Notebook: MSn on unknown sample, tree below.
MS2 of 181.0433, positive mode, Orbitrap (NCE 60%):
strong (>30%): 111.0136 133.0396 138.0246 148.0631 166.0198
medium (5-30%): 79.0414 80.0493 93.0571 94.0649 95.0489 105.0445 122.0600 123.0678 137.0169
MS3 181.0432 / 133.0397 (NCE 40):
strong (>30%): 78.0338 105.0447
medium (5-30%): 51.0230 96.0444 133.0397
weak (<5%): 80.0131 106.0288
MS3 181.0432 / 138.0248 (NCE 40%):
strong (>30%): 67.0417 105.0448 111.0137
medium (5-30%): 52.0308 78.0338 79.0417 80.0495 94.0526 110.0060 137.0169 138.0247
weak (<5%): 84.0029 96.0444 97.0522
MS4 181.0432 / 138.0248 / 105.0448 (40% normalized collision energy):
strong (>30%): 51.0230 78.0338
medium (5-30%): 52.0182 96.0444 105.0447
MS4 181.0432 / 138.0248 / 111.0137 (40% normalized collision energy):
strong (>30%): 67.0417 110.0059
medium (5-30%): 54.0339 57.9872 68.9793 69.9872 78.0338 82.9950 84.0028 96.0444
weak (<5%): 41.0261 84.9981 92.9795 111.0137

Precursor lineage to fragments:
C8H9N2OS+, minus CH4S gives C7H5N2O+
C8H9N2OS+, minus C2H3O gives C6H6N2S+, minus HS gives C6H5N2+
C8H9N2OS+, minus C2H3O gives C6H6N2S+, minus CHN gives C5H5NS+
1. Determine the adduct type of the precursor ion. [M+H]+
2. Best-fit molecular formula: C8H8N2OS
3. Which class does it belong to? Organoheterocyclic compounds / Benzimidazoles
4. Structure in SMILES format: COc1ccc2[nH]c(=S)[nH]c2c1
